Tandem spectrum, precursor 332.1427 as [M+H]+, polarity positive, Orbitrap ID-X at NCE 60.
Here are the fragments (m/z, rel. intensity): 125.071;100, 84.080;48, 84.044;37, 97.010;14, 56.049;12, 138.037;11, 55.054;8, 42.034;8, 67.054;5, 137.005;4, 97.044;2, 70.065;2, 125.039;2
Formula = C17H21N3O2S
Smiles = Cc1cc(OC2CCN(C(=O)Cc3ccsc3)CC2)nc(C)n1
